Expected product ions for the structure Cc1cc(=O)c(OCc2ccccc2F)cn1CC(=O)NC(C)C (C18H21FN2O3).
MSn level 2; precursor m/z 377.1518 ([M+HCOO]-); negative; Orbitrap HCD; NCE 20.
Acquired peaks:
**short (below 5%)** 137.0476 [C7H7NO2-]
**medium (5-30%)** 44.9977; 246.0925
**tall (above 30% of base peak)** 331.1454 [C18H20FN2O3-]
